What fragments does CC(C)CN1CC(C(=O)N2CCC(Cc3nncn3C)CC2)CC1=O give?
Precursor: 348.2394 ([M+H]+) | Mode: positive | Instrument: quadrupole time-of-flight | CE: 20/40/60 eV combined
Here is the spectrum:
#m/z,интенсивность [%],отнесение
86.0972,7,C5H12N+
97.0640,4,C6H9O+
98.0717,3,C4H8N3+
110.0719,8,C5H8N3+
136.0875,14,C7H10N3+
164.1188,46,C9H14N3+
181.1453,16,C9H17N4+
235.1561,11,C12H19N4O+
263.1510,100,C13H19N4O2+
348.2405,90,C18H30N5O2+
CCS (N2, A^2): 181.1
